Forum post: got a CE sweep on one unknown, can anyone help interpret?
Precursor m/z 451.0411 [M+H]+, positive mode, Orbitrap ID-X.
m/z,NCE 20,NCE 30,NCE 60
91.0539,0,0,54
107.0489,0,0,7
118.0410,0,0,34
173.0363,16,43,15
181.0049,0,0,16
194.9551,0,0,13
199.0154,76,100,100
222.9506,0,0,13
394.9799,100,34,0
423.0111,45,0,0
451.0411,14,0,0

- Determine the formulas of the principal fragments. 423.0111 C17H17BrN2O4P+; 394.9799 C15H13BrN2O4P+; 222.9506 C8H4BrN2O+; 194.9551 C7H4BrN2+; 91.0539 C7H7+
- Give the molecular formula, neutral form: C19H20BrN2O4P
- Resolved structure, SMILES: CCOP(=O)(Cc1ccc(C(=O)Nc2ccc(Br)cc2C#N)cc1)OCC
- Proper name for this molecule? Ibrolipim
